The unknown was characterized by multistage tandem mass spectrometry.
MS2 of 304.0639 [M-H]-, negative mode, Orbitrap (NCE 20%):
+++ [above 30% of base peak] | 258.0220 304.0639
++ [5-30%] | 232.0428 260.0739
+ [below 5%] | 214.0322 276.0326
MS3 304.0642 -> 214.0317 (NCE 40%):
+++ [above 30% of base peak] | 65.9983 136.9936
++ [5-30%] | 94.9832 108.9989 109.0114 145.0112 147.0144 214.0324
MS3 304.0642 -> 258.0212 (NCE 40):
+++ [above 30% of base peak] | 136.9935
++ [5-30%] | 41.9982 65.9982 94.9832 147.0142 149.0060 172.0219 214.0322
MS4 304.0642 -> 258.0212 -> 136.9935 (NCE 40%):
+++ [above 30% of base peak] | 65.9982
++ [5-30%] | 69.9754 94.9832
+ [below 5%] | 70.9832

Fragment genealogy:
C15H14NO4S- -(C3H6O3)-> C12H8NOS-
C15H14NO4S- -(C2H6O)-> C13H8NO3S- -(C7H5O2)-> C6H3NOS-
formula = C15H15NO4S
smiles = CCOC(=O)c1c(C)[nH]c(=O)c(Sc2ccccc2)c1O
